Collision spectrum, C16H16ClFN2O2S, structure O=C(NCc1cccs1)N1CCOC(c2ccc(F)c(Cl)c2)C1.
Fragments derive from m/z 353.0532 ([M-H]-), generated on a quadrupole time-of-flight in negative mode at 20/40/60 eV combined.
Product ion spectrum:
- major, above 30% of base peak: 214.044 [C10H10ClFNO-] 171.002 [C8H5ClFO-] 184.034 [C9H8ClFN-]
- moderate, 5-30%: 194.037 [C10H9ClNO-]
- minor, below 5%: 82.996 [C4H3S-] 158.061 [C10H8NO-] 148.058 [C9H7FN-] 84.045 [C4H6NO-]
